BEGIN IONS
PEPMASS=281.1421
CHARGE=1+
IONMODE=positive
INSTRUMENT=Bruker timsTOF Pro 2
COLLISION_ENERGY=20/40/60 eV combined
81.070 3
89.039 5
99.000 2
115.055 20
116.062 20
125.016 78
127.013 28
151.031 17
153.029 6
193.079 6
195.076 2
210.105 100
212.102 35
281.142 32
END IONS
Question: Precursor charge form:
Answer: [M+H]+
Question: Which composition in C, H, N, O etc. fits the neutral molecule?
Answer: C15H21ClN2O
Question: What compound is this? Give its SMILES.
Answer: CC(N)C(=O)N1CCCCCC1c1ccc(Cl)cc1
